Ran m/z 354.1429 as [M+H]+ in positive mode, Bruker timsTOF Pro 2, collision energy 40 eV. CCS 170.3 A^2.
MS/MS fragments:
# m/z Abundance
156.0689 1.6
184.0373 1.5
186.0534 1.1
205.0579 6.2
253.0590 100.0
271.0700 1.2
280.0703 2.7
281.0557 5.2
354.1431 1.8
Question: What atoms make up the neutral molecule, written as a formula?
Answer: C17H18F3N3O2
Question: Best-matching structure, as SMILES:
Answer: CCN(CC)C(=O)c1nn(-c2ccccc2C(F)(F)F)c(C)cc1=O
